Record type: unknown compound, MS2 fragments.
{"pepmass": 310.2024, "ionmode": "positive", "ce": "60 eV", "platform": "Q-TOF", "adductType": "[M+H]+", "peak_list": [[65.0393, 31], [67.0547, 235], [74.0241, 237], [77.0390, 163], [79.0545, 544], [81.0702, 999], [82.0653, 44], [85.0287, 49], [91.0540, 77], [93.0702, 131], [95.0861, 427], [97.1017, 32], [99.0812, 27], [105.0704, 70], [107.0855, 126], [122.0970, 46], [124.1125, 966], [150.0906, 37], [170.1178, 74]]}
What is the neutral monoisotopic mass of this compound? 309.1940
Give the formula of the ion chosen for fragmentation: C17H28NO4+
Determine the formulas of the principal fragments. 124.1125 C8H14N+; 81.0702 C6H9+; 79.0545 C6H7+
Annotate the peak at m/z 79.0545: C6H7+
Name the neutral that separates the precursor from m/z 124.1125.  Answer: C9H14O4
Which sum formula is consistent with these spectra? C17H27NO4
How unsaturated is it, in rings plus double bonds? 5
Functional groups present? carboxylic acid, amide, pyrrolidine
Which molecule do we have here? 1-[3-(5-methyloxolan-2-yl)propanoyl]-octahydro-1H-indole-2-carboxylic acid
Can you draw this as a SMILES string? CC1CCC(CCC(=O)N2C(C(=O)O)CC3CCCCC32)O1
